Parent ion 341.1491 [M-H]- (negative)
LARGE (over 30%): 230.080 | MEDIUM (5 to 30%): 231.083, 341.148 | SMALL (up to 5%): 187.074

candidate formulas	C14H23ClN6O2 (-2.1 ppm), C17H21F3N2O2 (+2.5 ppm), C16H26ClF3O2 (-2.8 ppm), C9H23FN8O3S (-10.0 ppm); 57 CHNOPSFCl formulas within 10 ppm
formula	C17H21F3N2O2
precursor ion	C17H20F3N2O2-
fragments	230.080 C11H11F3NO-
name	N-(1-cyclopropylethyl)-2-acetamido-2-[3-(trifluoromethyl)phenyl]propanamide
smiles	CC(=O)NC(C)(C(=O)NC(C)C1CC1)c1cccc(C(F)(F)F)c1
instrument	Bruker timsTOF Pro 2
collision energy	20 eV
ccs	177.9
